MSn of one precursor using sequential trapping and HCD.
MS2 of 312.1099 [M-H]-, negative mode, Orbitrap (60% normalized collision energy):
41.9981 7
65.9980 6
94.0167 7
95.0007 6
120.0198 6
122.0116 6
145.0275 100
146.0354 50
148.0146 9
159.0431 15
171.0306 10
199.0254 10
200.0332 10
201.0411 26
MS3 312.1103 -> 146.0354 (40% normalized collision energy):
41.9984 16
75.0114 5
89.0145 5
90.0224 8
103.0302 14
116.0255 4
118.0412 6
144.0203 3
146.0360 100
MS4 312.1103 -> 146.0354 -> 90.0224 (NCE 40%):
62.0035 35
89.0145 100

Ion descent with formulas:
C15H14N5O3- -(C8H10N2O2)-> C7H4N3O- -(C2H2NO)-> C5H2N2-
formula	C15H15N5O3
smiles	O=C(c1cc2c(=O)nc[nH]c2cn1)N1CCN(C2CC2)C(=O)C1
